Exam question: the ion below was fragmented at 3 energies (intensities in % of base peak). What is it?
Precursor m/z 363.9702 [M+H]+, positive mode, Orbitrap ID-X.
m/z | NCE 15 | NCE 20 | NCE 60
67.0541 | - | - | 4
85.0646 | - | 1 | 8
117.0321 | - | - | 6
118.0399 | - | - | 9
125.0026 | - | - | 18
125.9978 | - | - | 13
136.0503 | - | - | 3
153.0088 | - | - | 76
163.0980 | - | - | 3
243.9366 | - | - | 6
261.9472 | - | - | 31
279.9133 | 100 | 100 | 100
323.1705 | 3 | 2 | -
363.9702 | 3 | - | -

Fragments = 279.9133 C6H4ClIN3+
Formula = C11H11ClIN3O
Smiles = Clc1ccc2c(n1)c(I)nn2C1CCCCO1
